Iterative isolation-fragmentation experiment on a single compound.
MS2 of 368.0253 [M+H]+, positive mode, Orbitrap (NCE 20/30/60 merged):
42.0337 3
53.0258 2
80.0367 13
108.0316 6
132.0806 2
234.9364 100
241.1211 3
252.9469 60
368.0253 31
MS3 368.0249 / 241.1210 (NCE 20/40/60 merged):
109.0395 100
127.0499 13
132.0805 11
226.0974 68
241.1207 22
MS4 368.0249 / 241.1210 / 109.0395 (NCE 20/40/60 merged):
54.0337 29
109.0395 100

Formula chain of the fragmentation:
C14H15IN3O+, minus I gives C14H15N3O+, minus C9H10N gives C5H5N2O+
Question: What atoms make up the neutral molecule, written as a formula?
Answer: C14H14IN3O
Question: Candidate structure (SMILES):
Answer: CC1Cc2ccccc2N1C(=O)c1nn(C)cc1I
